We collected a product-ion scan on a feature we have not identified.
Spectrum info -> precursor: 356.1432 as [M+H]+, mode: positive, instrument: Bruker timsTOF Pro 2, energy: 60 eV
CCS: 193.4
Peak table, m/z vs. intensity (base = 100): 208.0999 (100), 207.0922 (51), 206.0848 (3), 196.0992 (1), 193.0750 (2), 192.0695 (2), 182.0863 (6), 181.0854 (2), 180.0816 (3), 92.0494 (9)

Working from [M+H]+: M = 356.1432 - 1.0073 = 355.1359 Da.
Formula: C19H21N3O2S, +1.3 ppm, RDBE 11 (one of 72 candidates at 10 ppm).
Product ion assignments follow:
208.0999 C14H12N2+, loss of C5H10NO2S
207.0922 C14H11N2+, loss of C5H11NO2S
Hence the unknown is Cc1ccn2cc(-c3ccc(S(=O)(=O)N4CCCCC4)cc3)nc2c1, corresponding to C19H21N3O2S.
